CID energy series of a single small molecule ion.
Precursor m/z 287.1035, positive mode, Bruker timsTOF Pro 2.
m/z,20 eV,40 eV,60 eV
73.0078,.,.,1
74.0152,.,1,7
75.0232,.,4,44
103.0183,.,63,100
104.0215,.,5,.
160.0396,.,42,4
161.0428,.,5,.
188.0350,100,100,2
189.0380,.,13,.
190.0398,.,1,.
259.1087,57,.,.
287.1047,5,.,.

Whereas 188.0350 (C10H6NO3+) is the most intense fragment under gentle conditions, 103.0183 (C7H3O+) prevails under harsh ones.
The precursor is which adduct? [M+H-H2O]+. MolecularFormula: C15H16N2O5. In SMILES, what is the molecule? CN1C(=O)c2ccc(C(=O)NCC(C)(C)C(=O)O)cc2C1=O.
